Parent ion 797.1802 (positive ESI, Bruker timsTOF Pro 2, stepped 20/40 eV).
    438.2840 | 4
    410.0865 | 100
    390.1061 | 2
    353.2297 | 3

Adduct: [2M+Na]+
Formula: C17H17ClF3N3O2
Rdbe: 9
